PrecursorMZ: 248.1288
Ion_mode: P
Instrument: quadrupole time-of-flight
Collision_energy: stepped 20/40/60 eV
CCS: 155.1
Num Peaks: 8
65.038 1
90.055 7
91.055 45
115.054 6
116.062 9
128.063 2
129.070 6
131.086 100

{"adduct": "[M+H]+", "formula": "C14H17NO3", "smiles": "COC(=O)CNC(=O)C1CCCc2ccccc21"}
